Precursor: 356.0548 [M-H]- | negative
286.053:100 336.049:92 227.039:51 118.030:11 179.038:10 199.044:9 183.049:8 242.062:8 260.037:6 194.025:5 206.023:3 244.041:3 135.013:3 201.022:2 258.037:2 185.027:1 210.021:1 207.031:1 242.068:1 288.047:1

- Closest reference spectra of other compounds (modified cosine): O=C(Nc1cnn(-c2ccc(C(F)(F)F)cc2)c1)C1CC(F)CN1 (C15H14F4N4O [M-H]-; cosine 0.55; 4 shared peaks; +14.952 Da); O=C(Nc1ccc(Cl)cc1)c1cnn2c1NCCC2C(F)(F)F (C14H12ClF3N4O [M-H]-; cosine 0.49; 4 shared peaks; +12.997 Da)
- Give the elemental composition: C16H11F4NO4
- Assign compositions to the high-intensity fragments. 336.049 C16H9F3NO4-, 286.053 C15H9FNO4-, 242.062 C14H9FNO2-, 227.039 C13H6FNO2-, 194.025 C9H5FNO3-, 118.030 C7H4NO-
- Give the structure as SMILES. COC(=O)c1cc(NC(=O)c2ccccc2OC(F)F)c(F)cc1F
- Instrument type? Bruker timsTOF Pro 2
- Energy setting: stepped 20/40/60 eV
- CCS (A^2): 175.1
